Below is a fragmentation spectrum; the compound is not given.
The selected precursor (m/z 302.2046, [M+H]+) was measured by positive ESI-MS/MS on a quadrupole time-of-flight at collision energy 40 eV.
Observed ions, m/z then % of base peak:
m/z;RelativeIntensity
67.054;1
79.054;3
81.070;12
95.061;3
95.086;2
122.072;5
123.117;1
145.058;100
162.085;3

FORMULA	C15H25F2N3O
GROUPS	alcohol, secondary amine, pyrazole
SMILES	CC(C)C(NCc1cn(C)nc1C(F)F)C1(CO)CCC1
